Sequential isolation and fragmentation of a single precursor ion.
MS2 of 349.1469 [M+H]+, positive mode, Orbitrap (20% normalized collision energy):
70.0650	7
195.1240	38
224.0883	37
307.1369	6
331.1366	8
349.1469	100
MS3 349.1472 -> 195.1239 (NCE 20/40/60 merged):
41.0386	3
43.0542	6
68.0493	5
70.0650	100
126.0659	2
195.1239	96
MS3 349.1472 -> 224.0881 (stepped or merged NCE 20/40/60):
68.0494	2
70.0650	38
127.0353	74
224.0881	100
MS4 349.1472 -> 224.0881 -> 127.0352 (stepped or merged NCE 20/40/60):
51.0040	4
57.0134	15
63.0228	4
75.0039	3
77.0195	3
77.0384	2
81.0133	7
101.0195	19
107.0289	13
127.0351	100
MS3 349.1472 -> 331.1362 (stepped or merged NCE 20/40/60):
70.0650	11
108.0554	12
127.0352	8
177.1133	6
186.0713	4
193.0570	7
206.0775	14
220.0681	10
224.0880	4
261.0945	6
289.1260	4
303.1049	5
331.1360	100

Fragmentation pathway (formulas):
C17H19F2N4O2+ -(C8H4F2O)-> C9H15N4O+
C17H19F2N4O2+ -(C5H7N3O)-> C12H12F2NO+ -(C5H7NO)-> C7H5F2+
C17H19F2N4O2+ -(H2O)-> C17H17F2N4O+
Q: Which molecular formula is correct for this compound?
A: C17H18F2N4O2
Q: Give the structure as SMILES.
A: CC(=O)Nc1cnn(C2CCN(C(=O)Cc3ccc(F)cc3F)C2)c1
